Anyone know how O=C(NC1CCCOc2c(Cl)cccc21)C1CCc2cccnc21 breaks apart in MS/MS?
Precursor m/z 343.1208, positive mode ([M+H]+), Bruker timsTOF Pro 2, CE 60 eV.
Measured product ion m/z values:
{"peaks": [[77.0396, 5, "C6H5+"], [89.0392, 3, "C7H5+"], [91.0549, 20, "C7H7+"], [103.0551, 5, "C8H7+"], [115.0551, 28, "C9H7+"], [117.0583, 13, "C8H7N+"], [117.0707, 41, "C9H9+"], [118.0665, 100, "C8H8N+"], [125.0162, 60, "C7H6Cl+"], [127.0550, 19, "C10H7+"], [129.0700, 4, "C10H9+"], [131.0499, 68, "C9H7O+"], [141.0110, 35, "C7H6ClO+"], [145.0656, 81, "C10H9O+"], [146.0722, 99], [181.0417, 3, "C10H10ClO+"]]}
